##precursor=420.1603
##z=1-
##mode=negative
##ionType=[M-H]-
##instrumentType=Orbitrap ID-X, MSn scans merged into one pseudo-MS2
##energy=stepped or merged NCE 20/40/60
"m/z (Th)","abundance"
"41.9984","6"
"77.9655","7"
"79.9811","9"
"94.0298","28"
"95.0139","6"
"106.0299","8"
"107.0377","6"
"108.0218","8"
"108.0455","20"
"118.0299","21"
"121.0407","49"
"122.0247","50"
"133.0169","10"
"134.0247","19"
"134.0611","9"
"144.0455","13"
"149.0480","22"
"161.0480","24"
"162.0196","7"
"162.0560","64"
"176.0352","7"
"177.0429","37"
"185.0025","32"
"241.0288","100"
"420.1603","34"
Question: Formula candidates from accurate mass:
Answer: C17H29Cl2F4N3 (+0.3 ppm), C15H26Cl2FN9 (+0.8 ppm), C20H27N3O5S (+1.0 ppm), C12H32ClN7O3S2 (-4.9 ppm); 72 CHNOPSFCl formulas within 5 ppm
Question: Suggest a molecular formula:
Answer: C20H27N3O5S
Question: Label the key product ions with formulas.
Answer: 241.0288 C9H9N2O4S-, 185.0025 C6H5N2O3S-, 162.0560 C9H8NO2-, 161.0480 C9H7NO2-, 149.0480 C8H7NO2-, 118.0299 C7H4NO-, 108.0455 C6H6NO-, 94.0298 C5H4NO-
Question: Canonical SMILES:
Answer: CC1Oc2ccc(S(=O)(=O)N3CCC(C(=O)NC4CCCC4)CC3)cc2NC1=O
